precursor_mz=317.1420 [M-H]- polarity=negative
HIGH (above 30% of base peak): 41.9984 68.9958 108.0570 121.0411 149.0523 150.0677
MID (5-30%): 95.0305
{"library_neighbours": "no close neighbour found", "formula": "C16H19FN4O2", "precursor_ion": "C16H18FN4O2-", "fragments": "150.0677 C7H8N3O-; 95.0305 C6H4F-; 41.9984 CNO-", "smiles": "O=C(Nc1cnn(-c2ccccc2F)c1)NC1CCC(O)CC1", "instrument": "Orbitrap ID-X", "collision_energy": "NCE 60%"}
